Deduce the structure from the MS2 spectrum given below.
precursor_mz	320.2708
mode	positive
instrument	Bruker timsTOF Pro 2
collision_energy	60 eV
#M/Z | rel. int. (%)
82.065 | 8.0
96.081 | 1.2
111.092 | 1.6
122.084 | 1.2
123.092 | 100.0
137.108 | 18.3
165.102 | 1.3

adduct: [M+H]+
formula: C19H33N3O
smiles: Cc1nn(C)c(C)c1CCC(=O)N1CCCCCC1C(C)(C)C
